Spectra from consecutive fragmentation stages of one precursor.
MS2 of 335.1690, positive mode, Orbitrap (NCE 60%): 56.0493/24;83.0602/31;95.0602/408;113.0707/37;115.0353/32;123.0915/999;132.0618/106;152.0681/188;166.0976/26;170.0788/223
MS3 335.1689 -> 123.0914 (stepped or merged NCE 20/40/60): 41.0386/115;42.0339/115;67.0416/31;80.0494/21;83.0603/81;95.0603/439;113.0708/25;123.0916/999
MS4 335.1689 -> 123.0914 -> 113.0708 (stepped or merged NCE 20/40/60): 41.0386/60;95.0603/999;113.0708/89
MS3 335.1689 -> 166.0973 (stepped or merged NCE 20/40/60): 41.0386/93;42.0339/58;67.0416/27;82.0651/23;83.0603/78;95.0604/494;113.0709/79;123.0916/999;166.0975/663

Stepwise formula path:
C14H22F3N4O2+ -(C7H11F3N2O2)-> C7H11N2+
C14H22F3N4O2+ -(C6H10F3NO)-> C8H12N3O+
Adduct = [M+H]+
Formula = C14H21F3N4O2
Smiles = Cc1cc(CC(C)NC(=O)N2CCC(O)(C(F)(F)F)CC2)n[nH]1
